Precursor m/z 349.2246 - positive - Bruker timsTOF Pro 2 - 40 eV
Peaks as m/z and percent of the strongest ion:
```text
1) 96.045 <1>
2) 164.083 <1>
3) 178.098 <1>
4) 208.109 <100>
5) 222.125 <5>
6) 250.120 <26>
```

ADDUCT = [M+H]+
FORMULA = C18H28N4O3
SMILES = Cc1nc(N2CCOCC2)[nH]c(=O)c1CCC(=O)N1CCCC1(C)C
